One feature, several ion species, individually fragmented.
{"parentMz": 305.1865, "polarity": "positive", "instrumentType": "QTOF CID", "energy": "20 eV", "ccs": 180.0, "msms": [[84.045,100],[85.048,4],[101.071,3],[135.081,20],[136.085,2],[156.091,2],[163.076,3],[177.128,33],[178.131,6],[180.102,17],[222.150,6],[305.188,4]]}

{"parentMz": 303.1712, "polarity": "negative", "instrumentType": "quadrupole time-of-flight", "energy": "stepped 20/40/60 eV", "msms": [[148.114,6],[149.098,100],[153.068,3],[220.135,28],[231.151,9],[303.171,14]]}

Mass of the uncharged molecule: 304.1792 from 305.1865 as [M+H]+, 304.1785 from 303.1712 as [M-H]-.
Q: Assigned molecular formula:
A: C17H24N2O3
Q: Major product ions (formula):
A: from the [M-H]- precursor, 231.151 C14H19N2O-, 220.135 C13H18NO2-, 149.098 C10H13O-, 148.114 C10H14N-
Q: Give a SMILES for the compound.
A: Cc1ccc(C(C)C)c(OC(C)C(=O)NC2CNC(=O)C2)c1
Q: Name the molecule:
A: 2-[5-methyl-2-(propan-2-yl)phenoxy]-N-(5-oxopyrrolidin-3-yl)propanamide
